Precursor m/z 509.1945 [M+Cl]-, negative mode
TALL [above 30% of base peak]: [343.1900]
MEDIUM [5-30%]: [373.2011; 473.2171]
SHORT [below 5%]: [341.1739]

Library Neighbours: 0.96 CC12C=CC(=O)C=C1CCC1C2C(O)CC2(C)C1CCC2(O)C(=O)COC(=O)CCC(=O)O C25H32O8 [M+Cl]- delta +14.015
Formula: C26H34O8
Fragments: 473.2171 C26H33O8-, 373.2011 C22H29O5-
Groups: carboxylic acid, ester, ketone, alcohol, steroid-type tetracycle
Name: Methylprednisolone hemisuccinate
Smiles: CC1CC2C(C(O)CC3(C)C2CCC3(O)C(=O)COC(=O)CCC(=O)O)C2(C)C=CC(=O)C=C12
Instrument: Orbitrap ID-X
Collision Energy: 20% (normalized)
